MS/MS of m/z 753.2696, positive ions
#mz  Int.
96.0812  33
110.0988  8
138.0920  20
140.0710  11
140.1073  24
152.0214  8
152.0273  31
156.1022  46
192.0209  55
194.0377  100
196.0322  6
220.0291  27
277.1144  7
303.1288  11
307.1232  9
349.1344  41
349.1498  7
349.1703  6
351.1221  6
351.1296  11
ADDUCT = [2M+H]+
NEUTRAL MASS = 376.1302
FORMULA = C18H21ClN4O3
PRECURSOR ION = C36H43Cl2N8O6+
FRAGMENTS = 351.1221 C16H20ClN4O3+, 156.1022 C8H14NO2+, 140.1073 C8H14NO+, 140.0710 C7H10NO2+, 138.0920 C8H12NO+, 96.0812 C6H10N+
SMILES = Cc1c(C(=O)N2CCCC(CCC(=O)O)C2)nnn1-c1ccccc1Cl
INSTRUMENT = Bruker timsTOF Pro 2
COLLISION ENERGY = 60 eV
CCS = 255.2
